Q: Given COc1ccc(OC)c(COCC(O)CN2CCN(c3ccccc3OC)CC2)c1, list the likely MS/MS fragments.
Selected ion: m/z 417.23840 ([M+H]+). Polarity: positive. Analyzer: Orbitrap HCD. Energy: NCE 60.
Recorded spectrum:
BEGIN PEAKS
[121.06458,100]
[151.07526,55]
[91.05390,33]
[139.07523,26]
[123.08021,25]
[190.11040,11]
[130.06500,11]
[95.04883,9]
[149.07086,6]
[108.05674,5]
[139.06294,4]
[154.08611,3]
[159.10420,3]
[105.04443,3]
[93.06950,3]
[174.09212,3]
END PEAKS
